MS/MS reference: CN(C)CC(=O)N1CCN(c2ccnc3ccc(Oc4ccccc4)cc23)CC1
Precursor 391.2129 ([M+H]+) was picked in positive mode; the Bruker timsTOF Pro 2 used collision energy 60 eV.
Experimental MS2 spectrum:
249.103 100 [C16H13N2O+] / 263.119 67 [C17H15N2O+] / 235.097 53 / 234.092 27 [C16H12NO+] / 156.069 25 [C10H8N2+] /
306.161 16 [C19H20N3O+] / 237.103 15 [C15H13N2O+] / 304.145 15 [C19H18N3O+] / 169.076 12 [C11H9N2+] / 129.058 12 [C9H7N+] /
221.085 11 / 334.158 10 [C20H20N3O2+] / 222.092 10 [C15H12NO+] / 236.105 9 / 155.062 9 [C10H7N2+] /
170.086 8 [C11H10N2+]
CCS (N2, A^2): 194.2
